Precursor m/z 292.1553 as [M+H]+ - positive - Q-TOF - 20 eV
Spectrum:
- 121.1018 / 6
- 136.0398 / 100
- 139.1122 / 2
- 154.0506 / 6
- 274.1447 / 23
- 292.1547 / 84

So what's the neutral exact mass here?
291.1471
What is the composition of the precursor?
C16H22NO4+
Fragment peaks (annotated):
274.1447 C16H20NO3+; 154.0506 C7H8NO3+; 136.0398 C7H6NO2+; 121.1018 C9H13+
Deduce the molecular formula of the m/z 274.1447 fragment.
C16H20NO3+
Which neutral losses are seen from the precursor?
H2O (water) to 274.1447
Anyone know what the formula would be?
C16H21NO4
RDBE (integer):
7
Please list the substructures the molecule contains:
carboxylic acid; amide; phenol; benzene ring
SMILES:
O=C(CCC1CCCCC1)Nc1ccc(C(=O)O)c(O)c1
Record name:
4-(3-cyclohexylpropanamido)-2-hydroxybenzoic acid
